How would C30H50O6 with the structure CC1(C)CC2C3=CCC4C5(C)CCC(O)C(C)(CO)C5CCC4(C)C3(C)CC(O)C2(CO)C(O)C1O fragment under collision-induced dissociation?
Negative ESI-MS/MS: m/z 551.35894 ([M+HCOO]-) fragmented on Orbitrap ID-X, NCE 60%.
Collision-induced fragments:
mass/charge,height
457.33255,4
455.31682,11
439.32181,11
437.30524,4
421.31131,18
405.27984,20
389.24851,5
373.29025,4
357.25879,7
341.22763,4
44.99779,100
